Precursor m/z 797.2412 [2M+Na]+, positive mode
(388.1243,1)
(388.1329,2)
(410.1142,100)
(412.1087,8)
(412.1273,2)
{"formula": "C19H21N3O4S", "fragments": "410.1142 C19H21N3NaO4S+", "rdbe": "11", "instrument": "Bruker timsTOF Pro 2", "collision_energy": "20 eV", "ccs": "271.7"}
